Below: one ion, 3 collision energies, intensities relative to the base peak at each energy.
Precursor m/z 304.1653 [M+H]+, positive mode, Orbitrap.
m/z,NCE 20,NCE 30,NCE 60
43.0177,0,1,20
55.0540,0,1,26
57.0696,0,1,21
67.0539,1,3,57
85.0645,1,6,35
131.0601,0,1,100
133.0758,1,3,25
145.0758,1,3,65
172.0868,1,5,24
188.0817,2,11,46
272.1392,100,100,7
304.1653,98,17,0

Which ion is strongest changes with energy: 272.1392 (C15H18N3O2+) at the low end, 131.0601 (C8H7N2+) at the high end.
FORMULA	C16H21N3O3
SMILES	COCc1nc2ccccc2n1CC(=O)NCC1CCCO1
